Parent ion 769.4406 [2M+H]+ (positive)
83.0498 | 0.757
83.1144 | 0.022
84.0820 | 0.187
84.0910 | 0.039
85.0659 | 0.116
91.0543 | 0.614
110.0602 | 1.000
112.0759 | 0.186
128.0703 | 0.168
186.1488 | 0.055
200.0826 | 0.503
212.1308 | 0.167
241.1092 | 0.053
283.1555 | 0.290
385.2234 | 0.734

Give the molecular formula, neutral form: C21H28N4O3. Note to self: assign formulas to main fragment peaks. 385.2234 C21H29N4O3+, 283.1555 C16H19N4O+, 200.0826 C11H10N3O+, 112.0759 C6H10NO+, 110.0602 C6H8NO+, 91.0543 C7H7+, 84.0820 C5H10N+, 83.0498 C5H7O+. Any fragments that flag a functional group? 91.0543 = benzyl/tropylium; 84.0820 = tetrahydropyridinium (piperidine type). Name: N-(1-benzyl-1H-pyrazol-4-yl)-4-[(oxolan-3-yl)methoxy]piperidine-1-carboxamide. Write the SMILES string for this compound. O=C(Nc1cnn(Cc2ccccc2)c1)N1CCC(OCC2CCOC2)CC1. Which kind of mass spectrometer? Bruker timsTOF Pro 2. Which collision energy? 60 eV. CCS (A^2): 280.1.
